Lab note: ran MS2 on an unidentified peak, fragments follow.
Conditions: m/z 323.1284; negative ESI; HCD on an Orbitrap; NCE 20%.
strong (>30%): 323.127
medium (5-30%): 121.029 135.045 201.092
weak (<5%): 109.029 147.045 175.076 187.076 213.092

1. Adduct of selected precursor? [M-H]-
2. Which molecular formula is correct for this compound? C20H20O4
3. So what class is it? Phenylpropanoids and polyketides > Isoflavonoids > Pyranoisoflavonoids
4. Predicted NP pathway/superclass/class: Shikimates and Phenylpropanoids; Isoflavonoids
5. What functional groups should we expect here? phenol; benzene ring
6. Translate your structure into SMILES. c12ccc3c(c1OCC(c1ccc(O)cc1O)C2)C=CC(C)(C)O3
7. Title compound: Glabridin
8. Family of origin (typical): Fabaceae
